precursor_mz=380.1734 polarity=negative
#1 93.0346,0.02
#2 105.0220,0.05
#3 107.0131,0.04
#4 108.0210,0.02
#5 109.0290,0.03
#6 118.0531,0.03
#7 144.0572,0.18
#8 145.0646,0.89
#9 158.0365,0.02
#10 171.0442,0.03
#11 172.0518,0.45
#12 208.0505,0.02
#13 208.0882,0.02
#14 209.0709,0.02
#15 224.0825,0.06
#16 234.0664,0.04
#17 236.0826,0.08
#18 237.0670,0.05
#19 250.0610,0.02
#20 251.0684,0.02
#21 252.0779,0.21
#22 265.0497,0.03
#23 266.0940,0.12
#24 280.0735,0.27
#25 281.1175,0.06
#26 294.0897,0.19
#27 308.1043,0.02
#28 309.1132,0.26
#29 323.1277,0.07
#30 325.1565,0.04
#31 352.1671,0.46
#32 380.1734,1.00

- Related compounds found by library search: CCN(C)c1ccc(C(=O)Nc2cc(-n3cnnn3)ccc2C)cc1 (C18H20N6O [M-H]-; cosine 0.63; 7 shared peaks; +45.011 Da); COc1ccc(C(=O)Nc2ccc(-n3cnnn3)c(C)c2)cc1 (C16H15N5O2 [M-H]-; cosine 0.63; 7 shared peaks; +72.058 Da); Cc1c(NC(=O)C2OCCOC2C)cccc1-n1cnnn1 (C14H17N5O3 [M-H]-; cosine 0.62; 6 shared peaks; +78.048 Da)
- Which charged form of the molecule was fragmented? [M-H]-
- Which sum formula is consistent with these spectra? C20H23N5O3
- Propose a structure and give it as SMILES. CCCOc1ccc(C(=O)Nc2cc(-n3cnnn3)ccc2C)cc1OCC
- Which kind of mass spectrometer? Bruker timsTOF Pro 2
- CE: stepped 20/40/60 eV
- CCS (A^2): 202.3
